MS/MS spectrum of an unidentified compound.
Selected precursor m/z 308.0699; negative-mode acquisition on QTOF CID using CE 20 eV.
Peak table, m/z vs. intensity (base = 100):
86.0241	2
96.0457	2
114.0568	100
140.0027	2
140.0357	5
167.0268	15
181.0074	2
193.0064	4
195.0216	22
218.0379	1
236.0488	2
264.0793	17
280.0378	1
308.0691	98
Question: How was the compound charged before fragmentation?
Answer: [M-H]-
Question: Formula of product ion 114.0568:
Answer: C5H8NO2-
Question: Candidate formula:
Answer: C15H16ClNO4
Question: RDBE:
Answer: 8
Question: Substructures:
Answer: carboxylic acid, amide, benzene ring, aryl chloride
Question: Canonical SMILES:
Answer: O=C(NC1(C(=O)O)CCC1)C1COc2ccc(Cl)cc2C1
Question: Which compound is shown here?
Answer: 1-(6-chloro-3,4-dihydro-2H-1-benzopyran-3-amido)cyclobutane-1-carboxylic acid
